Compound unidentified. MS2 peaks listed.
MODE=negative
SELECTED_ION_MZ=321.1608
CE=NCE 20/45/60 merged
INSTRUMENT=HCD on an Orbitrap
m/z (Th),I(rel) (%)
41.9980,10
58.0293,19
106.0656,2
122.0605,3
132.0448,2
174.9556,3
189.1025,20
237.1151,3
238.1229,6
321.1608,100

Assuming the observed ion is [M-H]-, M is 321.1608 + 1.0073 = 322.1681 Da.
How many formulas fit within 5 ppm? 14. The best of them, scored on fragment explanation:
C20H22N2O2 -0.2 ppm, 95%
C10H20F2N8O2 +1.1 ppm, 92%
C17H23FN2O3 -3.7 ppm, 81%
C13H19FN8O +4.6 ppm, 95%
Equal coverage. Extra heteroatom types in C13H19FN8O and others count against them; C20H22N2O2 stands (-0.2 ppm, RDBE 11).
Peak-by-peak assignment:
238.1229 C16H16NO-, loss of C4H5NO
237.1151 C16H15NO-, loss of C4H6NO
189.1025 C11H13N2O-, loss of C9H8O
58.0293 C2H4NO-, loss of C18H17NO
41.9980 CNO-, loss of C19H21NO; cyanate
Fragment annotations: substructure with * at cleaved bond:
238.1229 *Cc1ccc(NC(=O)CCc2ccccc2)cc1
237.1151 *Cc1ccc(NC(=O)CCc2ccccc2)cc1
189.1025 *Nc1ccc(CC(=O)NC2CC2)cc1
Answer: C20H22N2O2, O=C(CCc1ccccc1)Nc1ccc(CC(=O)NC2CC2)cc1
